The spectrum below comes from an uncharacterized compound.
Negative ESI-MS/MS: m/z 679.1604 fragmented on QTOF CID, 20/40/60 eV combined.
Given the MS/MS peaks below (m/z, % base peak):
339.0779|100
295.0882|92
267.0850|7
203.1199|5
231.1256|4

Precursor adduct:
[2M-H]-
Determine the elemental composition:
C13H16N4O5S
Resolved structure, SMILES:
Cc1cc(S(=O)(=O)N2CCCC(n3ccnn3)C2)oc1C(=O)O
